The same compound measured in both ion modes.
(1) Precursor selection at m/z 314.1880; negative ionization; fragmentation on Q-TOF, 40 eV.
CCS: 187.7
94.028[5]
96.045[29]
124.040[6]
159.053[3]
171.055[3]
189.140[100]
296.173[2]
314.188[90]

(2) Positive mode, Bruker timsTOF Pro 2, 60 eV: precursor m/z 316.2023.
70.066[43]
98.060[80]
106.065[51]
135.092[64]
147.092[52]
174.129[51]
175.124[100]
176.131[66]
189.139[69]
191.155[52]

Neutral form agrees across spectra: 315.1953 from 314.1880 as [M-H]-; 315.1950 from 316.2023 as [M+H]+.
{"formula": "C18H25N3O2", "fragments": "from the [M-H]- precursor, 189.140 C12H17N2-, 124.040 C6H6NO2-, 96.045 C5H6NO-, 94.028 C5H4NO-", "smiles": "Cc1ccc(N2CCCCC2)cc1NC(=O)C1CCCC(=O)N1"}
